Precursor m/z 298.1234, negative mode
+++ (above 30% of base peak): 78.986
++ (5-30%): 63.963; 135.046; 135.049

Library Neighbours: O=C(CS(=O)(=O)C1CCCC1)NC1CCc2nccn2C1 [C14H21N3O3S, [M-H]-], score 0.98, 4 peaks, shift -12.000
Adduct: [M-H]-
Candidate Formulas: C13H21N3O3S (+1.0 ppm), C21H17NO (-1.1 ppm), C8H22ClN7OS (+3.9 ppm); 31 CHNOPSFCl formulas within 10 ppm
Formula: C13H21N3O3S
Fragments: 135.049 C5H11O2S-, 78.986 CH3O2S-, 63.963 O2S-
Smiles: CC(C)CS(=O)(=O)CC(=O)NC1CCc2nccn2C1
Instrument: Bruker timsTOF Pro 2
Collision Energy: 40 eV
Ccs: 171.2
